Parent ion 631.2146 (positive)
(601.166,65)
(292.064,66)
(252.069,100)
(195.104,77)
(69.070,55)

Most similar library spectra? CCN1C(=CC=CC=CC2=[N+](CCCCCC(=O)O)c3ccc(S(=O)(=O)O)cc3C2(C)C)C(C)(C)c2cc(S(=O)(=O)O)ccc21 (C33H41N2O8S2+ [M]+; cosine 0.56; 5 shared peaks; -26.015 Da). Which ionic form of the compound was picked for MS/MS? [M+H]+. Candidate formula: C31H38N2O8S2. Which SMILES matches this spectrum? CCN1C(=CC=CC2=[N+](CCCCCC(=O)O)c3ccc(S(=O)(=O)O)cc3C2(C)C)C(C)(C)c2cc(S(=O)(=O)[O-])ccc21. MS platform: Orbitrap ID-X. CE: NCE 45%.
